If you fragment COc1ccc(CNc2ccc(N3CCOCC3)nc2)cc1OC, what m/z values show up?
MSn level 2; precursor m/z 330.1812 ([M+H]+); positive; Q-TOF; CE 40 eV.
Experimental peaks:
>30%	151.0758 [C9H11O2+] / 179.1059
5-30%	108.0642 / 121.0676 / 133.0642 [C9H9O+] / 134.0721 [C7H8N3+] / 135.0796 [C9H11O+] / 178.0980 [C9H12N3O+] / 270.1248 [C15H16N3O2+] / 272.1397 [C15H18N3O2+] / 286.1563 [C16H20N3O2+] / 314.1507 [C17H20N3O3+] / 330.1823 [C18H24N3O3+]
<5%	106.0529 [C6H6N2+] / 107.0493 [C7H7O+] / 137.0610 [C8H9O2+] / 148.0877 [C8H10N3+] / 268.1092 [C15H14N3O2+] / 284.1396 [C16H18N3O2+]
